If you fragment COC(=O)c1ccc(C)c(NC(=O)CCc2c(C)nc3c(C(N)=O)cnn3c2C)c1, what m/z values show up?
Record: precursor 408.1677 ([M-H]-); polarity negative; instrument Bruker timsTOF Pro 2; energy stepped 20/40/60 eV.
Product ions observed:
105.0587 ... 31
149.0483 ... 33
164.0718 ... 52
189.0787 ... 7
198.0675 ... 3
200.0830 ... 9
201.0771 ... 7
217.1091 ... 19
226.0616 ... 4
241.0737 ... 11
243.0889 ... 100
408.1676 ... 55
Ion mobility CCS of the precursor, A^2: 202.7
